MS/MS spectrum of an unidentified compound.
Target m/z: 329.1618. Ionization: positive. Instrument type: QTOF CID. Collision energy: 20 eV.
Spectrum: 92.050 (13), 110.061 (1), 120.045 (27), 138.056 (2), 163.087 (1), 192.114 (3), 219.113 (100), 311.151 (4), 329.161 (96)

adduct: [M+H]+
formula: C17H20N4O3
smiles: Cc1cccnc1C(=O)N1CCOC(C)C1c1nc(C2CC2)no1
